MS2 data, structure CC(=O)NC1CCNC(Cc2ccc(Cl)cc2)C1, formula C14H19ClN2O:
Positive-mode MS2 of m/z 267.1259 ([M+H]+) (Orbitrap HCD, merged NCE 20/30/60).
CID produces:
44.0493 (4, C2H6N+), 55.0540 (11, C4H7+), 60.0442 (5, C2H6NO+), 86.0598 (6, C4H8NO+), 125.0149 (50, C7H6Cl+), 154.0414 (4, C8H9ClN+), 163.0306 (5, C10H8Cl+), 180.0574 (6, C10H11ClN+), 208.0889 (45, C12H15ClN+), 250.0993 (23, C14H17ClNO+), 267.1260 (100, C14H20ClN2O+)
